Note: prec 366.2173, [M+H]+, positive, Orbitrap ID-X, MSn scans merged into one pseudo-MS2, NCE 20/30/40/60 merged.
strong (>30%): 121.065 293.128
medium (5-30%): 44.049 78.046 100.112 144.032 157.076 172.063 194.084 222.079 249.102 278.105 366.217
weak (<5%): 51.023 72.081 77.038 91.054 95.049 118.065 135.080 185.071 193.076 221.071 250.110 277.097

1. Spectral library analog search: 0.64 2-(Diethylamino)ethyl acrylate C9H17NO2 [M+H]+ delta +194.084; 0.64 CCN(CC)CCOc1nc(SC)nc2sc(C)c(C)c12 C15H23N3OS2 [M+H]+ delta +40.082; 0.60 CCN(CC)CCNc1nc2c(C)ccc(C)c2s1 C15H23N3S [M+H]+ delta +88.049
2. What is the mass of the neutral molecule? 365.2103
3. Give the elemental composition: C22H27N3O2
4. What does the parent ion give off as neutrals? C4H11N (diethylamine) to 293.128
5. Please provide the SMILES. CCN(CC)CCn1c(=O)c(Cc2ccc(OC)cc2)nc2ccccc21
6. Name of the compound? Caroverine
